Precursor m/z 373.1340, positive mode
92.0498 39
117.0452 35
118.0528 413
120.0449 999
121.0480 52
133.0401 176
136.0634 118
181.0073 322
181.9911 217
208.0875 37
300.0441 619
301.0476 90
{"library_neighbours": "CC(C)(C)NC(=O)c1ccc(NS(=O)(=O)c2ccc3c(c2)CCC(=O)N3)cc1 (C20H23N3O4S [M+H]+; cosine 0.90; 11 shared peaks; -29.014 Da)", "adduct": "[M+H]+", "neutral_mass": "372.1256", "candidate_formulas": "C13H23F2N2O6P (+1.5 ppm), C18H20N4O3S (+3.0 ppm), C14H24F3N2O2PS (+5.1 ppm), C15H30ClO4PS (-6.4 ppm), C8H21ClF4N8S (+8.8 ppm); 113 CHNOPSFCl formulas within 10 ppm", "formula": "C18H20N4O3S", "fragments": "300.0441 C14H10N3O3S+; 120.0449 C7H6NO+; 118.0528 C7H6N2+", "smiles": "CC(C)(C)NC(=O)c1ccc(NS(=O)(=O)c2c[nH]c3ncccc23)cc1", "instrument": "Bruker timsTOF Pro 2", "collision_energy": "40 eV", "ccs": "196.7"}
